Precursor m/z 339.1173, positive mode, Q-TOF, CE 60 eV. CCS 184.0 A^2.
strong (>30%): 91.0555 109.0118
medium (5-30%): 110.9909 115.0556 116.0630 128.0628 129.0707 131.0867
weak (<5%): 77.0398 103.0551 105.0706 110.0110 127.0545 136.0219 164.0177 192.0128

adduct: [M+H]+
formula: C19H18N2O2S
smiles: O=C(Cc1coc(-c2cccs2)n1)NCC1CC1c1ccccc1
name: N-[(2-phenylcyclopropyl)methyl]-2-[2-(thiophen-2-yl)-1,3-oxazol-4-yl]acetamide
